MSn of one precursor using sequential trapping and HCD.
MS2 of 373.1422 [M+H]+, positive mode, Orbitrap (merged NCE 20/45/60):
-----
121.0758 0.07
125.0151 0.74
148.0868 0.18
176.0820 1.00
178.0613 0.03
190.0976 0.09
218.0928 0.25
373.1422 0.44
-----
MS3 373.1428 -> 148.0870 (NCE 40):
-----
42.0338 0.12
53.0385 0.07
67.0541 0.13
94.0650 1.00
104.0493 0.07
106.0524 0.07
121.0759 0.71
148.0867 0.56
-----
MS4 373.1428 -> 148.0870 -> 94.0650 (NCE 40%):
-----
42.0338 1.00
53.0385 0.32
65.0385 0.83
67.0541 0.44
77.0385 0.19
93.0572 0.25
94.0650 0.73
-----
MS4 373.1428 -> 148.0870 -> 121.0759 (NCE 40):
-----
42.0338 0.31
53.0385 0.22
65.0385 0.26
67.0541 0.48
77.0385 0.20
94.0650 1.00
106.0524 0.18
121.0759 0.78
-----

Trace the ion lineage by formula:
C19H22ClN4O2+ -(C11H12ClNO2)-> C8H10N3+ -(C2H2N2)-> C6H8N+
C19H22ClN4O2+ -(C11H12ClNO2)-> C8H10N3+ -(CHN)-> C7H9N2+
Formula	C19H21ClN4O2
Smiles	Cc1nc2cc(=O)[nH]n2c(C)c1CCC(=O)N(C)Cc1ccc(Cl)cc1
